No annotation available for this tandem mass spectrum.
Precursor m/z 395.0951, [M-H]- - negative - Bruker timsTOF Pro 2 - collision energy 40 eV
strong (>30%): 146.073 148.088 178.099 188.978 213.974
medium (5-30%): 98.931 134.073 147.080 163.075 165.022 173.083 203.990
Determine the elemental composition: C17H21ClN4O3S. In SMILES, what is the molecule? O=S(=O)(c1c(C)cccc1Cl)N1CC(OC)CC1c1nc(C2CC2)n[nH]1. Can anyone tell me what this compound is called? 5-[(2S,4R)-1-(2-chloro-6-methylbenzenesulfonyl)-4-methoxypyrrolidin-2-yl]-3-cyclopropyl-1H-1,2,4-triazole.
